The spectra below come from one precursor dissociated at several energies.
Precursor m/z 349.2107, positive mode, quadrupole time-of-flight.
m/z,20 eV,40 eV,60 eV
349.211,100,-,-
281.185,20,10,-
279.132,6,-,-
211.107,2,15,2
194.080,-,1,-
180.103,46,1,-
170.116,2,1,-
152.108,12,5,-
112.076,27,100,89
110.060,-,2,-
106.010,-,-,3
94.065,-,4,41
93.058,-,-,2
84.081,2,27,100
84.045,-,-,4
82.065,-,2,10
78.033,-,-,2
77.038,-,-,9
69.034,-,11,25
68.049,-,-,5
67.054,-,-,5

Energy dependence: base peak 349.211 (C17H28F3N2O2+) at low CE -> 84.081 (C5H10N+) at high CE.
Q: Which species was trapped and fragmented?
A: [M+H]+
Q: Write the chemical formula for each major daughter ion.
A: 281.185 C13H24F3N2O+; 211.107 C8H14F3N2O+; 180.103 C10H14NO2+; 112.076 C6H10NO+; 94.065 C6H8N+; 84.081 C5H10N+; 82.065 C5H8N+; 69.034 C4H5O+
Q: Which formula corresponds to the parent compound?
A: C17H27F3N2O2
Q: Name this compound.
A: 1-cyclopropanecarbonyl-N-(3-methylbutan-2-yl)-N-(2,2,2-trifluoroethyl)piperidine-4-carboxamide
Q: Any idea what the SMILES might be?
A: CC(C)C(C)N(CC(F)(F)F)C(=O)C1CCN(C(=O)C2CC2)CC1
